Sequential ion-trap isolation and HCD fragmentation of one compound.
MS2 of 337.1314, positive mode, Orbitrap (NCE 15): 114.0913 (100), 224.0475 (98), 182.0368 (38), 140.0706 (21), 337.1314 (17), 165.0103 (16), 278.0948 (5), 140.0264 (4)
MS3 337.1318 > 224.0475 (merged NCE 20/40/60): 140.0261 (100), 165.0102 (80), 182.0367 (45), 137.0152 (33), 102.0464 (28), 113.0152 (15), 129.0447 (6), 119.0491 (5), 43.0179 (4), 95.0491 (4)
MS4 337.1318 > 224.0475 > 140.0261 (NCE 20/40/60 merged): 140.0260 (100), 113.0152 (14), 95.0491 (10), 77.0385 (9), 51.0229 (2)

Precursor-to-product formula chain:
C17H22ClN2O3+ -(C6H11NO)-> C11H11ClNO2+ -(C4H4O2)-> C7H7ClN+
1. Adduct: [M+H]+
2. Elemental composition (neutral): C17H21ClN2O3
3. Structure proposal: CC(=O)NC(CC(=O)N1CCOCC12CC2)c1ccc(Cl)cc1
